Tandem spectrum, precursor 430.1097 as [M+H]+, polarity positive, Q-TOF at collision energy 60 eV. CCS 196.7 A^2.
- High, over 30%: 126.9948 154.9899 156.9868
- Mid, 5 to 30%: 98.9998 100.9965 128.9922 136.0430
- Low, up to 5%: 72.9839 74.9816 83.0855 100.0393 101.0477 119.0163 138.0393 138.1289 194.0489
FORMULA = C19H24ClNO6S
SMILES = O=C(OCC(=O)N(C1CCCCC1)C1CCS(=O)(=O)C1)c1cc(Cl)ccc1O
